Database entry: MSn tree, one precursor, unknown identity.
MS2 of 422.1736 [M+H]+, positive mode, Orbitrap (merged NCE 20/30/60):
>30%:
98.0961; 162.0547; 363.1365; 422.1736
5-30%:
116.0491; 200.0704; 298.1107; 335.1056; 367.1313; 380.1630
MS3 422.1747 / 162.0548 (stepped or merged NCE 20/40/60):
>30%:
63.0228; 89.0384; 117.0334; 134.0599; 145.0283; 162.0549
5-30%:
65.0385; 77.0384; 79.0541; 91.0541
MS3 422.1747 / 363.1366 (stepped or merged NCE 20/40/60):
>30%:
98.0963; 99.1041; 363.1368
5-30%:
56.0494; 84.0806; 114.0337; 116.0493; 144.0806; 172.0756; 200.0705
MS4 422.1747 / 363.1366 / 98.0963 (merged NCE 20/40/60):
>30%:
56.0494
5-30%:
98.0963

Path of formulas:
C20H28N3O5S+, minus C2H5NO gives C18H23N2O4S+, minus C12H11NO4S gives C6H12N+
FORMULA: C20H27N3O5S
SMILES: CCc1noc(NC(C)=O)c1-c1ccc(OC)c(S(=O)(=O)N2CCC(C)CC2)c1
NAME: N-(3-ETHYL-4-{4-METHOXY-3-[(4-METHYLPIPERIDIN-1-YL)SULFONYL]PHENYL}-1,2-OXAZOL-5-YL)ACETAMIDE
